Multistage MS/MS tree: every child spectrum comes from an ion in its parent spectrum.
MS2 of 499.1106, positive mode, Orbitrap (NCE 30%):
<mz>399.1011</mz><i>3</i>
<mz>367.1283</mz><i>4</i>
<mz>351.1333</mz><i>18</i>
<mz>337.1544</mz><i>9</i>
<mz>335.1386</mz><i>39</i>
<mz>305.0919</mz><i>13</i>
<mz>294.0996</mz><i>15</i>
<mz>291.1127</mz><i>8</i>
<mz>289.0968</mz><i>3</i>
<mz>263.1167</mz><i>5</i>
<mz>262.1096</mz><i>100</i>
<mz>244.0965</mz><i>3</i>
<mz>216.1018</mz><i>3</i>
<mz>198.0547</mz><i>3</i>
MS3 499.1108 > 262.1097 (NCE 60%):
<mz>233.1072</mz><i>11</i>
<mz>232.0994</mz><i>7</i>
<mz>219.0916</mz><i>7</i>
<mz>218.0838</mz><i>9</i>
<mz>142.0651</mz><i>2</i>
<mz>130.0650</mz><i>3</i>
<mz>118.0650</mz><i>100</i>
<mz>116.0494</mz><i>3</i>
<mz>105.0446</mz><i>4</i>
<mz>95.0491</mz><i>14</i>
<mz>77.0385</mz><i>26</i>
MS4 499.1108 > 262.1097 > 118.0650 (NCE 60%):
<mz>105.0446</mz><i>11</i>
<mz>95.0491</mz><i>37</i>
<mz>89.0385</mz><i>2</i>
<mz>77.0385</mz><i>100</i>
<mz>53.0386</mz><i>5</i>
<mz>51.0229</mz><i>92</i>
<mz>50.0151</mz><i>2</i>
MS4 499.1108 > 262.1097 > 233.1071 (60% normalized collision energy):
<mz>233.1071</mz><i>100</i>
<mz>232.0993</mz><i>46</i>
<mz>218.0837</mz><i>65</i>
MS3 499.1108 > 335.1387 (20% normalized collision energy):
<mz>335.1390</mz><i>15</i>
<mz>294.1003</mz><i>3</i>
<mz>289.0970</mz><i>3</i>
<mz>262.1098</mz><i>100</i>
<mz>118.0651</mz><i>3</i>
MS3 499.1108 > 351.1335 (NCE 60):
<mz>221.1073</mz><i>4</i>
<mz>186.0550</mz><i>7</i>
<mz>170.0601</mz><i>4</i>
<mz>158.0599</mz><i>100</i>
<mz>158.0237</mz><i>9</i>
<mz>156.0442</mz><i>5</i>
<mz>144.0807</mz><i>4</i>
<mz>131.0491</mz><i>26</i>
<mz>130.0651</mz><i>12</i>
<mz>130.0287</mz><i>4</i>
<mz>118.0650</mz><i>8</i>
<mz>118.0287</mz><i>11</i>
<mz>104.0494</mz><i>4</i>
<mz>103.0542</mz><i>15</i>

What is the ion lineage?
C23H23N4O5S2+ -(C3H4N2O2S2)-> C20H19N2O3+
{"adduct": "[M+H]+", "formula": "C23H22N4O5S2", "smiles": "CCOC(=O)C1(C)C=C(Nc2ccc(S(=O)(=O)Nc3nccs3)cc2)C(=O)N1c1ccccc1"}
